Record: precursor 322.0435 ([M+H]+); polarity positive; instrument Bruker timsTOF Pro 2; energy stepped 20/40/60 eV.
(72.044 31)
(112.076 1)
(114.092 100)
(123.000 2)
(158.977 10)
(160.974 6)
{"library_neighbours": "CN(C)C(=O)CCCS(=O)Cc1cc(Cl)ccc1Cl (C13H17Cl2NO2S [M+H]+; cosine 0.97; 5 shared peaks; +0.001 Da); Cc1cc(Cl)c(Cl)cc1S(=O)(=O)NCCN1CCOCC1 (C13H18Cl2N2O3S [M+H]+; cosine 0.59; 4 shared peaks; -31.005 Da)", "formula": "C13H17Cl2NO2S", "fragments": "158.977 C7H5Cl2+, 114.092 C6H12NO+, 72.044 C3H6NO+", "smiles": "S(=O)(CCCC(=O)N(C)C)Cc1ccc(Cl)c(Cl)c1", "name": "4-[(3,4-dichlorophenyl)methanesulfinyl]-N,N-dimethylbutanamide"}
